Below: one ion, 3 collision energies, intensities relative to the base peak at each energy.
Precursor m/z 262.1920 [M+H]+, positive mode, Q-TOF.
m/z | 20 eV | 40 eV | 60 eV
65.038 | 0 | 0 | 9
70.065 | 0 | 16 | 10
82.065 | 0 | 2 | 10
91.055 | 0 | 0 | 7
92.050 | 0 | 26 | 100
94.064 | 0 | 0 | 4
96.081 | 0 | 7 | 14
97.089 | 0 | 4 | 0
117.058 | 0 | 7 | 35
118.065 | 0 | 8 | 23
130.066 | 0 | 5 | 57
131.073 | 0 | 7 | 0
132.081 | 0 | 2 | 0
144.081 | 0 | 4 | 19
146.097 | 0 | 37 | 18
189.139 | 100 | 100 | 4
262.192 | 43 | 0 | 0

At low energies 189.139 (C12H17N2+) dominates the spectrum; 92.050 (C6H6N+) does so at high energies.
Top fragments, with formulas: 189.139 C12H17N2+; 146.097 C10H12N+; 144.081 C10H10N+; 130.066 C9H8N+; 118.065 C8H8N+; 117.058 C8H7N+; 96.081 C6H10N+; 92.050 C6H6N+. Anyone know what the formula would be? C15H23N3O. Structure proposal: C1CC(Cc2cccnc2)CCN1CC(=O)N(C)C.
